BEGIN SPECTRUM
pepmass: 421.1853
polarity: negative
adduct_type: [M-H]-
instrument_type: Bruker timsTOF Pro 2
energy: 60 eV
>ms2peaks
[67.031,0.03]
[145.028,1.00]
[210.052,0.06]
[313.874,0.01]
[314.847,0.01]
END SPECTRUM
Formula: C21H25F3N4O2. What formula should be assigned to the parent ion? C21H24F3N4O2-. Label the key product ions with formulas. 210.052 C11H7F3N-, 145.028 C7H4F3-. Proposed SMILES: CC(CNC(=O)C1CCN(C(=O)c2ccc(C(F)(F)F)cc2)CC1)Cn1cccn1.
